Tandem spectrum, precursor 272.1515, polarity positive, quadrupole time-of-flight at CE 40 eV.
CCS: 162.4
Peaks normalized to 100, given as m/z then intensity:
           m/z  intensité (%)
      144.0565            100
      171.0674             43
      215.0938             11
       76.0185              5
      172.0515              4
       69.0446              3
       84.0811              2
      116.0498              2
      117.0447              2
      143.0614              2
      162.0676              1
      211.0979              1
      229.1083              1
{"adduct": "[M+H]+", "formula": "C14H17N5O", "smiles": "CC1CNCCN1C(=O)c1cc(-n2cccn2)ccn1"}
